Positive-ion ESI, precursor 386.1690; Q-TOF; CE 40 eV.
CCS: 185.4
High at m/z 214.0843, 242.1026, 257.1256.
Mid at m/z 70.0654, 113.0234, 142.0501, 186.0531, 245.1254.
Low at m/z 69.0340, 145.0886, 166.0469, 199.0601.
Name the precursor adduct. [M+H]+. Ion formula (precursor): C18H23F3N3O3+. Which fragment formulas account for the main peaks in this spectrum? 257.1256 C13H16F3N2+; 245.1254 C12H16F3N2+; 214.0843 C11H11F3N+; 186.0531 C9H7F3N+; 142.0501 C6H8NO3+; 113.0234 C5H5O3+; 70.0654 C4H8N+; 69.0340 C4H5O+. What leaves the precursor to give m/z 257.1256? C5H7NO3. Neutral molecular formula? C18H22F3N3O3. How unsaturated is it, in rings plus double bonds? 8. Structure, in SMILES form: CN1CCN(c2ccc(C(F)(F)F)cc2CNC(=O)C2(C(=O)O)CC2)CC1. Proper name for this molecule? 1-({[2-(4-methylpiperazin-1-yl)-5-(trifluoromethyl)phenyl]methyl}carbamoyl)cyclopropane-1-carboxylic acid.
